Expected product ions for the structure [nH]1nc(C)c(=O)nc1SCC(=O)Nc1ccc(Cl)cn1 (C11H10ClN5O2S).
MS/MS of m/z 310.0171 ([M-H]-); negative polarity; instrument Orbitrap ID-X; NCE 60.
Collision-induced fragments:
strong (>30%): 182.002 [C6H4N3O2S-] 152.001 127.006 [C5H4ClN2-] 97.970 72.975 [C2HOS-] 57.975 [CNS-] 41.998 [CNO-]
medium (5-30%): 142.007 [C4H4N3OS-]
